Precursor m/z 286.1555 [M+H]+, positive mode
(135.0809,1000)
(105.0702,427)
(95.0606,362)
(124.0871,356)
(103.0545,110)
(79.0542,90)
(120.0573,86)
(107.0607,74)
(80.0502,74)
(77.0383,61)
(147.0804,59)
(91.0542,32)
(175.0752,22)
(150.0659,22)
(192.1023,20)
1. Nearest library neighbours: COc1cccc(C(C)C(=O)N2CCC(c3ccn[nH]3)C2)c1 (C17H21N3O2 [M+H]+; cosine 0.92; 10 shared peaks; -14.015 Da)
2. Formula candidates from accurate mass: C9H19N9S (-0.7 ppm), C16H19N3O2 (+1.7 ppm), C13H23ClF3N (+3.9 ppm), C8H23N5O4S (+4.0 ppm), C11H19F4N3O (+6.3 ppm); 20 CHNOPSFCl formulas within 10 ppm
3. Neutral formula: C16H19N3O2
4. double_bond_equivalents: 9
5. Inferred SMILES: COc1cccc(C(C)C(=O)N2CCc3[nH]ncc3C2)c1
6. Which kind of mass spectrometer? Bruker timsTOF Pro 2
7. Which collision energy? 40 eV
8. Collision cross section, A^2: 168.1
